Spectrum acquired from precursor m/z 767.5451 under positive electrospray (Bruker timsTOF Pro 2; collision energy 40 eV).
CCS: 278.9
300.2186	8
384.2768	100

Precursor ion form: [2M+H]+. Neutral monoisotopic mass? 383.2685. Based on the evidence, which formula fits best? C22H33N5O. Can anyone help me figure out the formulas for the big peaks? 384.2768 C22H34N5O+; 300.2186 C17H26N5+. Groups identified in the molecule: amide; nitrile; piperidine; pyrimidine. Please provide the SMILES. CCC(C)C(=O)N1CCC(C2CCCN(c3nc(C)cc(C#N)n3)CC2)CC1.
